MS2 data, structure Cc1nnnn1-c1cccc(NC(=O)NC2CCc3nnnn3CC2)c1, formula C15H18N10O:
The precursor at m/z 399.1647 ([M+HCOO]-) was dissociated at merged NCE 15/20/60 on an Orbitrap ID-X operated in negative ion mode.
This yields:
131.0485: 0.150
131.0609: 0.035 C8H7N2-
145.0642: 0.071
146.0720: 0.039
152.0936: 0.067 C6H10N5-
174.0779: 0.774 C8H8N5-
178.0726: 0.024 C7H8N5O-
353.1585: 1.000 C15H17N10O-
